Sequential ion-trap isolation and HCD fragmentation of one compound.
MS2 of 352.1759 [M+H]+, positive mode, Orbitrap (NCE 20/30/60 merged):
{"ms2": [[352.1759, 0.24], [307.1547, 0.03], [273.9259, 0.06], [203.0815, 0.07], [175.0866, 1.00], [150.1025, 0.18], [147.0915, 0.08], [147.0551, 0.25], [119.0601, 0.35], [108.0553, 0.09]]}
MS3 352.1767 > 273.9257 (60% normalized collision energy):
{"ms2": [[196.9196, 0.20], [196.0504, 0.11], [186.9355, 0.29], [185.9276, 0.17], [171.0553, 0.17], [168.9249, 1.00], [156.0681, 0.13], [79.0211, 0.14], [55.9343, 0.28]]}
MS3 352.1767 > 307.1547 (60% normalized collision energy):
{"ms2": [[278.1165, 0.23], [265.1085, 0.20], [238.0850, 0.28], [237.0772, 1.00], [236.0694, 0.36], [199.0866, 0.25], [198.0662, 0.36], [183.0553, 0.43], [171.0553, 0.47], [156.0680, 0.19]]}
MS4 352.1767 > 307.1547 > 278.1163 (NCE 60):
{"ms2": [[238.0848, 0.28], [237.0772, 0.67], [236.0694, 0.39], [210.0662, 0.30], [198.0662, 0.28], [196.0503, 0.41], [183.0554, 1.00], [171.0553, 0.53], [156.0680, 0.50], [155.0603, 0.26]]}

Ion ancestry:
C19H22N5O2+ -(CH3NO)-> C18H19N4O+ -(C2H5)-> C16H14N4O+
Formula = C19H21N5O2
Smiles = c1nc(CC2CC2)ncc1NC(=O)Cn1c(=O)n(CC)c2ccccc21
